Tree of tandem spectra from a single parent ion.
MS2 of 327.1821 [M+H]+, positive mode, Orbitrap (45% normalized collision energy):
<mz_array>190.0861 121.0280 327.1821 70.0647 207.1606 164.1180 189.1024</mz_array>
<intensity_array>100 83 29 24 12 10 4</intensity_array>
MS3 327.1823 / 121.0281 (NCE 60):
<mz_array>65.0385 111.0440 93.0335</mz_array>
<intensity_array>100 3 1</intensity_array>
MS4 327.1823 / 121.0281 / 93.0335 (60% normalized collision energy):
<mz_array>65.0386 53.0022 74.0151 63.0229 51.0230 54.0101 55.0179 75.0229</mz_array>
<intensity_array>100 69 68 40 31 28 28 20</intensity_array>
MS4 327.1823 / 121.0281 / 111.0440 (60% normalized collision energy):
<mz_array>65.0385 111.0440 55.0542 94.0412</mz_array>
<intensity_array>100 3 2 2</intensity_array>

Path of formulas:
C18H23N4O2+, minus C11H18N4 gives C7H5O2+, minus CO gives C6H5O+
formula	C18H22N4O2
smiles	CC(C)c1nccc(N2CCN(C(=O)c3cccc(O)c3)CC2)n1
